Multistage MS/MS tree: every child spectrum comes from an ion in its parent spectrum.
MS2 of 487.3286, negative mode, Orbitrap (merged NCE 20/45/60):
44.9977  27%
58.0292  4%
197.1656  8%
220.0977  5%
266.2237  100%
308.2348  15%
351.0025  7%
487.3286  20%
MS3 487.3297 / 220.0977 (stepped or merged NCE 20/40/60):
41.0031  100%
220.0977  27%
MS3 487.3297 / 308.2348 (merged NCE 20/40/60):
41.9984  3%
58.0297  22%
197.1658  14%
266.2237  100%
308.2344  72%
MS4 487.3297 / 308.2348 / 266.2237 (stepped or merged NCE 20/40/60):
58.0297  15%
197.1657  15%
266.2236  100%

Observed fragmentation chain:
C27H43N4O4-, minus C15H29N3O gives C12H14NO3-
C27H43N4O4-, minus C10H13NO2 gives C17H30N3O2-, minus C2H2O gives C15H28N3O-
Question: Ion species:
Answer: [M-H]-
Question: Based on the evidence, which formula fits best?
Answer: C27H44N4O4
Question: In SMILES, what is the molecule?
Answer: CCOC(=O)c1[nH]c(C)c(CCC(=O)N2CCCC(C(=O)NCCCN3CCCCCC3)C2)c1C
